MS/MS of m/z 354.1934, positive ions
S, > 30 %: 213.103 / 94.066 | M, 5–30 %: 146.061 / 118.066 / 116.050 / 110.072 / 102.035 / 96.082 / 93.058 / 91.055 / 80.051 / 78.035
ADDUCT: [M+H]+
FORMULA: C19H23N5O2
SMILES: N1(CCOc2cccc(C#N)c2)CC(OC)CC1c1nc(C2CC2)n[nH]1
INSTRUMENT: Bruker timsTOF Pro 2
COLLISION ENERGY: 60 eV
CCS: 183.9
